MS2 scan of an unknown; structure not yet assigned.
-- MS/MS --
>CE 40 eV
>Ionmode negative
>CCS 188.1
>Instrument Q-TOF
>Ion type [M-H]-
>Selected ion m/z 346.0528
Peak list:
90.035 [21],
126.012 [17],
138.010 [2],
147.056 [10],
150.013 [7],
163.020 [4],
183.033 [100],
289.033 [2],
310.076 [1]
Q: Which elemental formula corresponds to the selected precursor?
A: C15H13ClN5OS-
Q: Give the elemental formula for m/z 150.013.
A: C6H4N3S-
Q: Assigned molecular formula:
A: C15H14ClN5OS
Q: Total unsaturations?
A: 11
Q: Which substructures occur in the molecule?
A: amide, aniline nitrogen, benzene ring, thiophene, aryl chloride
Q: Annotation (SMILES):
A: CNC(=O)c1ccc(Cl)c(NCc2nc(-c3cccs3)n[nH]2)c1
